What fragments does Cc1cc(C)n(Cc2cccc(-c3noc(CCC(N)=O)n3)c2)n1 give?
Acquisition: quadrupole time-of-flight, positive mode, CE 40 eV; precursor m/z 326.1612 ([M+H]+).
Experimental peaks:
idx,ProductMz,Abund [%]
1,100.040,4
2,116.050,5
3,117.057,5
4,117.070,36
5,131.061,24
6,132.045,5
7,143.073,30
8,157.076,7
9,158.084,25
10,185.071,16
11,186.079,25
12,230.093,100
CCS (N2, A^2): 176.7
